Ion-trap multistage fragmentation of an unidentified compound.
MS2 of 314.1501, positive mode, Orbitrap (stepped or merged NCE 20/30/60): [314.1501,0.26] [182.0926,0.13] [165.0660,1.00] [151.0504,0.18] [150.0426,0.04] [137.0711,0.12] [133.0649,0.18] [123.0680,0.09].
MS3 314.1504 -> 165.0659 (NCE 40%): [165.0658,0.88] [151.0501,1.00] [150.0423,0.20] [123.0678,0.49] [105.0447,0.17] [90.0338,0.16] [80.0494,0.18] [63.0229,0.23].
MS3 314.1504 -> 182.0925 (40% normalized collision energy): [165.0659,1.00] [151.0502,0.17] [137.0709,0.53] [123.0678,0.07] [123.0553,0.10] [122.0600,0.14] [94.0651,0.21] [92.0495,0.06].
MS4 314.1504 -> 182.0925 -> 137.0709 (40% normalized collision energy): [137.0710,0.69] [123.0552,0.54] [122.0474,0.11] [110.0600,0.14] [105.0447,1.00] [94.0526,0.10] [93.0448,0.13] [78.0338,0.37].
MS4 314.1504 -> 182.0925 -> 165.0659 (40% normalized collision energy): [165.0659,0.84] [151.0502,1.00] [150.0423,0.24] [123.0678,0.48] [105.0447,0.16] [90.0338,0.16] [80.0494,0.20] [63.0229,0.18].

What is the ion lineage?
C17H20N3O3+ -(C9H11NO)-> C8H9N2O2+
C17H20N3O3+ -(C9H8O)-> C8H12N3O2+ -(CH3NO)-> C7H9N2O+
C17H20N3O3+ -(C9H8O)-> C8H12N3O2+ -(H3N)-> C8H9N2O2+
Ion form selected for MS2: [M+H]+. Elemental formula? C17H19N3O3. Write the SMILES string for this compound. COc1cc(CNC(=O)NC2c3ccccc3CC2O)ccn1.
